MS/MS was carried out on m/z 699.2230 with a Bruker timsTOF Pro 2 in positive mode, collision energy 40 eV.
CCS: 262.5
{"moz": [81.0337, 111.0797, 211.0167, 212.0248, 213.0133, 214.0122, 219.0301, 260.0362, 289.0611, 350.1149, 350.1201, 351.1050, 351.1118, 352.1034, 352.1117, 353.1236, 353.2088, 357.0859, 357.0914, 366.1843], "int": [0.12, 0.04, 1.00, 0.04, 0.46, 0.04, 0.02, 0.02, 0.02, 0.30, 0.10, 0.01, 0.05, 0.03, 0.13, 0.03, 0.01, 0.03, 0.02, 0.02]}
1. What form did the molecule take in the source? [2M+H]+
2. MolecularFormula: C18H20ClNO4
3. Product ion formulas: 350.1149 C18H21ClNO4+; 211.0167 C10H8ClO3+; 111.0797 C7H11O+
4. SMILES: C#CC(NC(=O)c1cc(Cl)c2c(c1)OCCCO2)C1CCOCC1
